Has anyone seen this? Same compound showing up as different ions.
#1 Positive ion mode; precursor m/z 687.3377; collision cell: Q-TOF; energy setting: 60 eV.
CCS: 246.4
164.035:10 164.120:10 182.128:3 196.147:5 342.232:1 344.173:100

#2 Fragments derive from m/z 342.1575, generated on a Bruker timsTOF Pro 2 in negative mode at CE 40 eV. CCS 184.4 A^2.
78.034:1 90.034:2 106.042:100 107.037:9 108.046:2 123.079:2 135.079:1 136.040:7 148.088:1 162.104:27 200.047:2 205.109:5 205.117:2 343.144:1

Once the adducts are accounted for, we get 343.1652 from 687.3377 as [2M+H]+, 343.1648 from 342.1575 as [M-H]-.
1. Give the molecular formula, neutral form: C17H21N5O3
2. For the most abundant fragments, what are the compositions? from the [M-H]- precursor, 205.109 C10H13N4O-; 162.104 C9H12N3-; 136.040 C7H6NO2-; 106.042 C5H4N3-
3. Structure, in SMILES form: Cc1cccc([N+](=O)[O-])c1C(=O)NC1CCc2nnc(C(C)C)n2C1
4. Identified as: 2-methyl-6-nitro-N-[3-(propan-2-yl)-5H,6H,7H,8H-[1,2,4]triazolo[4,3-a]pyridin-6-yl]benzamide
